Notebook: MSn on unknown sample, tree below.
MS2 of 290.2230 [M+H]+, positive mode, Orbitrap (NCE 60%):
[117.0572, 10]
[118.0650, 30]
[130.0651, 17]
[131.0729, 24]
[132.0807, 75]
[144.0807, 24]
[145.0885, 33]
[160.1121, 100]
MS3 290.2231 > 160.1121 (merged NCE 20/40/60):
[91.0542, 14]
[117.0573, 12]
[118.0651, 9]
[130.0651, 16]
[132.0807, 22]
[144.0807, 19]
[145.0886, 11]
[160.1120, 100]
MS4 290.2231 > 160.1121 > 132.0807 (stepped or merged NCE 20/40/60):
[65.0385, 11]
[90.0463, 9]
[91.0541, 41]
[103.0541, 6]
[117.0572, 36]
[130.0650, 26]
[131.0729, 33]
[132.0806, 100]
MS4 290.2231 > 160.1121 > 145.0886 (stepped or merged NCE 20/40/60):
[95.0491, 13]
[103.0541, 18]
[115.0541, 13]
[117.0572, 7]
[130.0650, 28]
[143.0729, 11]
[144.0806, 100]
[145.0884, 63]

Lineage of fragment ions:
C17H28N3O+ -(C6H14N2O)-> C11H14N+ -(C2H4)-> C9H10N+
C17H28N3O+ -(C6H14N2O)-> C11H14N+ -(CH3)-> C10H11N+
1. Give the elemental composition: C17H27N3O
2. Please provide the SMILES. CC(C)NC(=O)CCNC1CCCN(C)c2ccccc21
